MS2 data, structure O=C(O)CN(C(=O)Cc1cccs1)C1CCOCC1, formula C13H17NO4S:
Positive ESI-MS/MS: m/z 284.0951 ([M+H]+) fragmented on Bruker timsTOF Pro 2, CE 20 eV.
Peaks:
mz,rel_int
160.0977,1.00
97.0113,0.28
200.0380,0.17
88.0396,0.15
76.0395,0.11
114.0924,0.09
85.0647,0.08
125.0067,0.06
284.0968,0.03
154.0328,0.02
Collision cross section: 161.9
